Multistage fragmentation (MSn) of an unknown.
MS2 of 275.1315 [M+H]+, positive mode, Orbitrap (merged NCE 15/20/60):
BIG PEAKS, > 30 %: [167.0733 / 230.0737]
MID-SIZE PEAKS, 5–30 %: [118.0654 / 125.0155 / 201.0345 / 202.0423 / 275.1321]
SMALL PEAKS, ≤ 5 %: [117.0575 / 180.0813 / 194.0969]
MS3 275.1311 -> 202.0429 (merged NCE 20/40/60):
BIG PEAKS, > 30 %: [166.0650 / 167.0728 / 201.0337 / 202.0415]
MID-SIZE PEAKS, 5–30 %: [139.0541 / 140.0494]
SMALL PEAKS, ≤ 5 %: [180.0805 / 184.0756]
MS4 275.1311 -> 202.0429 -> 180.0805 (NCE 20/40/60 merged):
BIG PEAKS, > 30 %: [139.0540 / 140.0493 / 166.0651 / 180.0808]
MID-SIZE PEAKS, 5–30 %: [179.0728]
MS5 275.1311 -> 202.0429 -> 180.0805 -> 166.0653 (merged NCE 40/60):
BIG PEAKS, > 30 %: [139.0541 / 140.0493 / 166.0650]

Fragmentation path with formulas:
C16H20ClN2+ -(C4H11N)-> C12H9ClN+
- What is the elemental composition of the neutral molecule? C16H19ClN2
- What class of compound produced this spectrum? Pyridines and derivatives / Pheniramines
- Propose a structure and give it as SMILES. CN(C)CCC(c1ccc(Cl)cc1)c1ccccn1
- Which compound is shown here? Dexchlorpheniramine
